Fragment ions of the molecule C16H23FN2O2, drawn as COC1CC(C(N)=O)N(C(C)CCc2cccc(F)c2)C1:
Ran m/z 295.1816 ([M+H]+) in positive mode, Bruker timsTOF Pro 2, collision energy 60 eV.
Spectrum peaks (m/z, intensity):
strong (>30%): 109.0455 [C7H6F+]
medium (5-30%): 68.0503 [C4H6N+] 83.0295
weak (<5%): 100.0763 [C5H10NO+]
